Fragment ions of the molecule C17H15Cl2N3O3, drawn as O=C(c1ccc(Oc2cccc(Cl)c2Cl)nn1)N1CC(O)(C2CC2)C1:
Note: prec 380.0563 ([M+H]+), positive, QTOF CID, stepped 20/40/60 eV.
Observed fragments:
132.9613 (int. 64) = C5H3Cl2+
144.9612 (int. 9) = C6H3Cl2+
148.0084 (int. 14)
160.9564 (int. 42) = C6H3Cl2O+
170.9643 (int. 8)
176.0031 (int. 10)
182.9772 (int. 48)
210.9773 (int. 4)
266.9732 (int. 52) = C11H5Cl2N2O2+
284.9843 (int. 11)
295.9996 (int. 9) = C12H8Cl2N3O2+
362.0465 (int. 100) = C17H14Cl2N3O2+
380.0563 (int. 82) = C17H16Cl2N3O3+
CCS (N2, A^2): 191.3
